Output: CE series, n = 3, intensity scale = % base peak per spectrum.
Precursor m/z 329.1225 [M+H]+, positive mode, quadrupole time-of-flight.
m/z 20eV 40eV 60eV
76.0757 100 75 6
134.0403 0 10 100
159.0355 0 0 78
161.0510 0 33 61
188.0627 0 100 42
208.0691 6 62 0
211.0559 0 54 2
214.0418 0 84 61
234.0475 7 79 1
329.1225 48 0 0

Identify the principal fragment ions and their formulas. 234.0475 C11H6F2N3O+; 214.0418 C8H6F2N3O2+; 76.0757 C3H10NO+. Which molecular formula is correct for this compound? C14H15F3N4O2. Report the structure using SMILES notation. CC(CO)NC(=O)Nc1cnn(-c2ccccc2)c1C(F)(F)F.
